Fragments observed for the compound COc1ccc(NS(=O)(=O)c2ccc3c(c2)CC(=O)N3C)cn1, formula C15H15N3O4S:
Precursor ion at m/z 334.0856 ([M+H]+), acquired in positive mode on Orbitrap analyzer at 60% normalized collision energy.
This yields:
- large [30-100%]: 109.039 [C5H5N2O+]
- medium [5-30%]: 81.044 [C4H5N2+] 82.028 124.063 [C6H8N2O+]
- small [0-5%]: 54.034 [C3H4N+]
